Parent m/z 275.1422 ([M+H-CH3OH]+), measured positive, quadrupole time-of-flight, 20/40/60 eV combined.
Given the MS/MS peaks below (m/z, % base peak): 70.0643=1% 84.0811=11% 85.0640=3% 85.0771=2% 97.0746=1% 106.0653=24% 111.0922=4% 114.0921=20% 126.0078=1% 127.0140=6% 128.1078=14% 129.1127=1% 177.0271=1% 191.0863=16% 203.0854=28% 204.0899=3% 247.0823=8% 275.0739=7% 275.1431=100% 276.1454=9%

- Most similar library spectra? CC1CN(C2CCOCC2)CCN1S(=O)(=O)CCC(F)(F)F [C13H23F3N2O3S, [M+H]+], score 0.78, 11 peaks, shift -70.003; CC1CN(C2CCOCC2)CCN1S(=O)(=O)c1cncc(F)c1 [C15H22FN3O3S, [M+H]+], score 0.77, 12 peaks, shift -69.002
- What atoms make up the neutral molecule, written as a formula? C13H26N2O4S
- Note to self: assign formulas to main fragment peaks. 203.0854 C8H15N2O2S+; 114.0921 C6H12NO+; 106.0653 C7H8N+
- Canonical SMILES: COCCS(=O)(=O)N1CCN(C2CCOCC2)CC1C
